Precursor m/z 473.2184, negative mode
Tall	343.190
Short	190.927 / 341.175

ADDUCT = [M-H]-
CANDIDATE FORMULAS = C18H36ClFN4O7 (0.0 ppm), C13H32F5N8O3P (+0.3 ppm), C17H36FN4O8P (+0.4 ppm), C26H34O8 (+0.7 ppm), C27H36ClFN2S (-3.2 ppm); 99 CHNOPSFCl formulas within 5 ppm
FORMULA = C26H34O8
FRAGMENTS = 343.190 C21H27O4-
CLASS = Steroids and steroid derivatives / Pregnane steroids
GROUPS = carboxylic acid; ester; ketone; alcohol; steroid-type tetracycle
SMILES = CC1CC2C(C(O)CC3(C)C2CCC3(O)C(=O)COC(=O)CCC(=O)O)C2(C)C=CC(=O)C=C12
NAME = Methylprednisolone hemisuccinate
INSTRUMENT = Orbitrap ID-X
COLLISION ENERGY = NCE 20
